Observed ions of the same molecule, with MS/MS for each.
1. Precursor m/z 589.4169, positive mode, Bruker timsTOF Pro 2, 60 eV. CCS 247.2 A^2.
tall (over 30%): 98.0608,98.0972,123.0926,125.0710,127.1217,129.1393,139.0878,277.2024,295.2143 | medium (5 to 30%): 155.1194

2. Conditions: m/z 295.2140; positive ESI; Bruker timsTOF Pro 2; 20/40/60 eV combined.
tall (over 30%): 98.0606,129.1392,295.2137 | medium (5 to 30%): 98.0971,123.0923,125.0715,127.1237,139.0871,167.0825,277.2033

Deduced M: 294.2048 from 589.4169 as [2M+H]+, 294.2067 from 295.2140 as [M+H]+.
Formula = C15H26N4O2
Fragments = from the [2M+H]+ precursor, 295.2143 C15H27N4O2+; 129.1393 C7H17N2+; 123.0926 C7H11N2+; 98.0972 C6H12N+; 98.0608 C5H8NO+
Smiles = CCC1CN(C)CCN1C(=O)COc1c(C)nn(C)c1C
